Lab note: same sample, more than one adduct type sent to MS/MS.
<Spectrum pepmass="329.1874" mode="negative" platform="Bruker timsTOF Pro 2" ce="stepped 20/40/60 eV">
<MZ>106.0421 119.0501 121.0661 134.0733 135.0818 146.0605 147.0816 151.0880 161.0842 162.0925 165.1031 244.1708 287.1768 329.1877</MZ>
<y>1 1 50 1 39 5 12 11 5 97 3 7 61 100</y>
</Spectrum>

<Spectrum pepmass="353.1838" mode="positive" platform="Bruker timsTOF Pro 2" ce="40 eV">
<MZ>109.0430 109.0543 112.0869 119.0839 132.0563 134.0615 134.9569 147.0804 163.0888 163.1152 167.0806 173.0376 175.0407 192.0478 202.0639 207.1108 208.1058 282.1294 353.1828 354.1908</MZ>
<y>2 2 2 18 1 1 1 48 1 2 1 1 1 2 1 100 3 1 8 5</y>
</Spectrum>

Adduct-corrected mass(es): 330.1947 from 329.1874 as [M-H]-; 330.1946 from 353.1838 as [M+Na]+.
Q: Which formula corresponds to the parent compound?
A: C19H26N2O3
Q: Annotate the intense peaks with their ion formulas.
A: from the [M-H]- precursor, 287.1768 C17H23N2O2-, 162.0925 C10H12NO-, 147.0816 C10H11O-, 135.0818 C9H11O-, 121.0661 C8H9O-
Q: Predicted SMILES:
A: CC(=O)NC1(C(=O)NC2COc3c2ccc(C)c3C)CCCCC1
